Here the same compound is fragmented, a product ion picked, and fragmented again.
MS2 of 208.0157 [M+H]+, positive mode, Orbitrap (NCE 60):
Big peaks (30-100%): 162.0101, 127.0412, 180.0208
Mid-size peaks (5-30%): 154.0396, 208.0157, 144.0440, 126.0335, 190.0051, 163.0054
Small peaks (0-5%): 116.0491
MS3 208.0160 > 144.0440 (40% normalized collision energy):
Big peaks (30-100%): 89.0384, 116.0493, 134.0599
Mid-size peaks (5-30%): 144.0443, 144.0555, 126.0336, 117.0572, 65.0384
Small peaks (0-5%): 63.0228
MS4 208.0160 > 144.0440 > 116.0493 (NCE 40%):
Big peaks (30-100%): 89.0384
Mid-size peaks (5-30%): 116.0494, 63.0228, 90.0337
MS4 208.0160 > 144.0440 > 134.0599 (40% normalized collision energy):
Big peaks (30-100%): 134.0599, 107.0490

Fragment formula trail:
C10H7ClNO2+ -(CHClO)-> C9H6NO+ -(CO)-> C8H6N+
Which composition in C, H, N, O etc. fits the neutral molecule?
C10H6ClNO2
Any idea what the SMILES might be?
O=C(O)c1cc(Cl)cc2cccnc12
